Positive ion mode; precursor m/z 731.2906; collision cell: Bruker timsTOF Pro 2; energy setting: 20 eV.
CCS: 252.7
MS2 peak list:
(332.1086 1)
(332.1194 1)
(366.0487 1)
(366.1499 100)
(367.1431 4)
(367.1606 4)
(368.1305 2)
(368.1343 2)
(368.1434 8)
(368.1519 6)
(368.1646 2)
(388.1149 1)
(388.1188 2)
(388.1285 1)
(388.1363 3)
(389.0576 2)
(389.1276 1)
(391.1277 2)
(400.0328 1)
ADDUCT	[2M+H]+
FORMULA	C17H23N3O4S
